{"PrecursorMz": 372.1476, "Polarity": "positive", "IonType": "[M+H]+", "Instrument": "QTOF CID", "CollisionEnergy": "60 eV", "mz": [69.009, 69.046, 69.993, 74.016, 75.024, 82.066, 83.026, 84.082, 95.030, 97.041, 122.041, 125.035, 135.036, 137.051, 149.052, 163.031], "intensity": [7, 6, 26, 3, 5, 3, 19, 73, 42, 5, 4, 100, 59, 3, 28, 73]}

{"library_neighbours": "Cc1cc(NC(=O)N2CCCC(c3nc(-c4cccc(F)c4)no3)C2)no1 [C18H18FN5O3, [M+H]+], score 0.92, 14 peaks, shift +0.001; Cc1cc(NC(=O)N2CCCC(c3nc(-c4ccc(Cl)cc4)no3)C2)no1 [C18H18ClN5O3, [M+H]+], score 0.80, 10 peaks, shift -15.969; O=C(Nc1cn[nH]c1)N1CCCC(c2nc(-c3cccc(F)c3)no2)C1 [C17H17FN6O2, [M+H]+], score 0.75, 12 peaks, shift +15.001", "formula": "C18H18FN5O3", "fragments": "163.031 C8H4FN2O+; 149.052 C8H6FN2+; 135.036 C7H4FN2+; 95.030 C6H4F+; 84.082 C5H10N+; 82.066 C5H8N+; 69.046 C3H5N2+; 69.009 C2HN2O+", "diagnostic_ions": "84.082 = tetrahydropyridinium (piperidine type)", "smiles": "Cc1cc(NC(=O)N2CCCC(c3nc(-c4ccc(F)cc4)no3)C2)no1"}
